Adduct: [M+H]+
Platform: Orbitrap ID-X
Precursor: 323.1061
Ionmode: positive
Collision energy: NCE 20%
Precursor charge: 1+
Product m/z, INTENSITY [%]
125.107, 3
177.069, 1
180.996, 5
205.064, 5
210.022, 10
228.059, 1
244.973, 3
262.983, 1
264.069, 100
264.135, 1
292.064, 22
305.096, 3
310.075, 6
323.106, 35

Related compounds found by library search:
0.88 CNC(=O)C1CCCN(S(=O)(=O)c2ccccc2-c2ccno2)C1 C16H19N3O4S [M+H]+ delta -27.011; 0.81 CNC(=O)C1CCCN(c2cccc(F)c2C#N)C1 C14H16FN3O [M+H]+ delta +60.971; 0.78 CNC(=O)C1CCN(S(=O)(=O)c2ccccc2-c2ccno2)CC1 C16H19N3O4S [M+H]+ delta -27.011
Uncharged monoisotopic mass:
322.0987
Candidate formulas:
C15H18N2O4S (+0.3 ppm), C14H16FN4O2P (-2.1 ppm), C18H14F4O (+2.3 ppm), C11H22F3O3PS (+2.8 ppm), C9H19N6O3PS (+3.5 ppm); 38 CHNOPSFCl formulas within 5 ppm
Chemical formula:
C15H18N2O4S
Enter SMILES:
CNC(=O)C1CCCN(S(=O)(=O)c2cccc3ccoc23)C1
